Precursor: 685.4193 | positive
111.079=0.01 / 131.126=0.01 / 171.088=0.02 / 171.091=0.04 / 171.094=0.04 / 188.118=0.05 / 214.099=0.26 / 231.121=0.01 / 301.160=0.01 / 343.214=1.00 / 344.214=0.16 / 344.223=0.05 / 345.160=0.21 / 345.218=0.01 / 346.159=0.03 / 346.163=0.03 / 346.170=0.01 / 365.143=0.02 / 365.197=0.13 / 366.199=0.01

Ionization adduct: [2M+H]+. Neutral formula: C19H26N4O2. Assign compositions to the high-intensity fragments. 343.214 C19H27N4O2+; 214.099 C12H12N3O+; 188.118 C11H14N3+; 171.091 C11H11N2+. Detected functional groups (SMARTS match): urea; benzene ring; imidazole. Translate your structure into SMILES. CC(CC1CCCO1)NC(=O)NC(C)c1cccc(-n2ccnc2)c1. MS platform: Bruker timsTOF Pro 2. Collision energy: 20/40/60 eV combined. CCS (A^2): 253.2.
